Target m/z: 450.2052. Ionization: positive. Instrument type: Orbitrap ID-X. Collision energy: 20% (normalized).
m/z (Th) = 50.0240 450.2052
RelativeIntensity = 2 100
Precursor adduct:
[M+H]+
What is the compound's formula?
C22H31N3O5S
Candidate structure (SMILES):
CN1CCN(CC#CCOC2CCN(S(=O)(=O)c3ccc4c(c3)OCCO4)CC2)CC1
